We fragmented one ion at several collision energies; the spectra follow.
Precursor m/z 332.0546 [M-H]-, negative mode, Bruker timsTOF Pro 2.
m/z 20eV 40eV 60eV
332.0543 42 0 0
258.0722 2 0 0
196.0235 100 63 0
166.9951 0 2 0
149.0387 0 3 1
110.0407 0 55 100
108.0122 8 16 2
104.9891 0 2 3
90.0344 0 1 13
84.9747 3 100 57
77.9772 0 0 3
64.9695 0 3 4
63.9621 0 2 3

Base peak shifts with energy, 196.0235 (C9H7FNOS-) first, then 110.0407 (C6H5FN-) at the top of the ramp.
fragments: 196.0235 C9H7FNOS-; 110.0407 C6H5FN-; 108.0122 C2H6NO2S-; 90.0344 C6H4N-; 84.9747 C3HOS-
formula: C12H16FN3O3S2
name: 3-(dimethylsulfamoyl)-N-(3-fluorophenyl)-1,3-thiazolidine-4-carboxamide
smiles: CN(C)S(=O)(=O)N1CSCC1C(=O)Nc1cccc(F)c1
